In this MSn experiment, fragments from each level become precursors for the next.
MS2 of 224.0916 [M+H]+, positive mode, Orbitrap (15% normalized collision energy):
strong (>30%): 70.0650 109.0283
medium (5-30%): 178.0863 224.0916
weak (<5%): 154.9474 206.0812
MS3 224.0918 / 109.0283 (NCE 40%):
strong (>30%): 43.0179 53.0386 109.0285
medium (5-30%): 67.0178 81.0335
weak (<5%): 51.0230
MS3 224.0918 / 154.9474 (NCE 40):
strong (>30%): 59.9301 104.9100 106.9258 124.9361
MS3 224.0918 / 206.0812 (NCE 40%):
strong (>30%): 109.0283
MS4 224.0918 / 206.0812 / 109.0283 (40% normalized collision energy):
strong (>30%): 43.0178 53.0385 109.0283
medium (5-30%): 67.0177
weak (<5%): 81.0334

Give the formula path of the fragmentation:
C11H14NO4+, minus C5H9NO2 gives C6H5O2+
C11H14NO4+, minus H2O gives C11H12NO3+, minus C5H7NO gives C6H5O2+
Formula: C11H13NO4
Smiles: o1ccc(C(=O)NC2(C(=O)O)CCC2)c1C
